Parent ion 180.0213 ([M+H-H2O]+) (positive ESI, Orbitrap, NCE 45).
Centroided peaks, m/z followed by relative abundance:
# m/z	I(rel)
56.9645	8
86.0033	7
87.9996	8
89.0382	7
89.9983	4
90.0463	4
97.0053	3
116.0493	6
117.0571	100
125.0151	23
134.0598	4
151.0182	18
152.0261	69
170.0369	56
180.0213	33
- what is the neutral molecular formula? C9H8ClNO2
- Deduced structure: O=C(O)c1cc2c(cc1Cl)NCC2
